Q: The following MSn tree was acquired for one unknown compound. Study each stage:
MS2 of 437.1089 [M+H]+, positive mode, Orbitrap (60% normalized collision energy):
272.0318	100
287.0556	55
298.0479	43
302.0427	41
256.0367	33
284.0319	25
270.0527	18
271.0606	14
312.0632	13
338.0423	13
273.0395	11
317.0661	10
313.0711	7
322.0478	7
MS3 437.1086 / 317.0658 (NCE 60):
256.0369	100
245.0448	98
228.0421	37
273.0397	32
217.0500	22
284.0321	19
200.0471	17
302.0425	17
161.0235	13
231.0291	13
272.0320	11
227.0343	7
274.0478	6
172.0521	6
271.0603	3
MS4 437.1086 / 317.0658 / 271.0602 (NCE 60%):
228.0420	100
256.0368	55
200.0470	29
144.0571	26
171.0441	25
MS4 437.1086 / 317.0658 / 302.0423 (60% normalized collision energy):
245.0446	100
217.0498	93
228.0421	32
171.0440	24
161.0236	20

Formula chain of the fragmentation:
C20H21O11+, minus C4H8O4 gives C16H13O7+, minus CH2O2 gives C15H11O5+
C20H21O11+, minus C4H8O4 gives C16H13O7+, minus CH3 gives C15H10O7+
Q: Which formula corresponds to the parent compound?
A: C20H20O11
Q: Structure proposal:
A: COc1c(O)ccc2c(=O)c3c(O)c(C4OC(CO)C(O)C(O)C4O)c(O)cc3oc12
Q: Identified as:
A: Irisxanthone
